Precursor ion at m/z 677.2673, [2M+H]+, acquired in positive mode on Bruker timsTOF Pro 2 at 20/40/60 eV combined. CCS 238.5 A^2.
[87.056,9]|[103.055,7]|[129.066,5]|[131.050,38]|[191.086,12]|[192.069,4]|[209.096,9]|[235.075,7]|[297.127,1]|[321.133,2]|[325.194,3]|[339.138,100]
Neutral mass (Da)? 338.1300. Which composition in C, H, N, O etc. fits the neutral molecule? C16H22N2O4S. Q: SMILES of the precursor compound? CC(C)S(=O)(=O)CC(=O)N1CCNC(=O)CC1c1ccccc1.
